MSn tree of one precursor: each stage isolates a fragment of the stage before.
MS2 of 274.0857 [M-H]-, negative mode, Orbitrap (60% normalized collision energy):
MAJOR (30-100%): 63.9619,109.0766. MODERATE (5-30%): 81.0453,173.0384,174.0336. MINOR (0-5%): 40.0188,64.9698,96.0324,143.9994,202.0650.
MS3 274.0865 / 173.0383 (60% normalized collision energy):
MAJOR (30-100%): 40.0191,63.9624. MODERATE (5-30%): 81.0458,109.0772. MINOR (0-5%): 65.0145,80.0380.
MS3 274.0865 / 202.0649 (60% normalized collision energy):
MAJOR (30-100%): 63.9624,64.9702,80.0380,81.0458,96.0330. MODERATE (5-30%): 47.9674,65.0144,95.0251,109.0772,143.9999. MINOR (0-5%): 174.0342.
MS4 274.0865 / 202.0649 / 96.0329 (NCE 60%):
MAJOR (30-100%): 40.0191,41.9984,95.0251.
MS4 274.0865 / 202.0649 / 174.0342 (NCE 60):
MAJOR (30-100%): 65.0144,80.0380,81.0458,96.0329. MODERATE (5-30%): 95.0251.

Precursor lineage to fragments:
C10H16N3O4S-, minus C4H7NO2 gives C6H9N2O2S-
C10H16N3O4S-, minus C3H4O2 gives C7H12N3O2S-, minus C2H4 gives C5H8N3O2S-
Elemental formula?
C10H17N3O4S
Structure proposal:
S(=O)(=O)(c1cn(CC)c(C)n1)N(C)C(C)C(=O)O
